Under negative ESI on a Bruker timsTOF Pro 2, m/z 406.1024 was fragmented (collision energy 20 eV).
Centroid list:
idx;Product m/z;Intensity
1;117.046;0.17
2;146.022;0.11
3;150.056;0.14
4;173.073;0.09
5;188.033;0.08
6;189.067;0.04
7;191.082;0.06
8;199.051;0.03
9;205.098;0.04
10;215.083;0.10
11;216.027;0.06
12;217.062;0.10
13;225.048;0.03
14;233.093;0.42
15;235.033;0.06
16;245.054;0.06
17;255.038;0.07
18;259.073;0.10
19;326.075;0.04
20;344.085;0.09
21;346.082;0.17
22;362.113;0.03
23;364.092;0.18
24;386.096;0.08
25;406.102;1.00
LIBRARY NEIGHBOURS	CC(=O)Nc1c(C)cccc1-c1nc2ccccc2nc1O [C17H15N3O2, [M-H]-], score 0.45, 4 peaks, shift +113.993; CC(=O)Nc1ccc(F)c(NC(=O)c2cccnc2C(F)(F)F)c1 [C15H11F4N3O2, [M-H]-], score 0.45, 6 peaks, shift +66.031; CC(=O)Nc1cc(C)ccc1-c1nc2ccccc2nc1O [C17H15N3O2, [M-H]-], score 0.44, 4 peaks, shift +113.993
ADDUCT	[M-H]-
FORMULA	C19H16F3N3O4
SMILES	CC(=O)N1CC(C(=O)NCC(=O)Nc2ccc(F)c(F)c2F)Oc2ccccc21
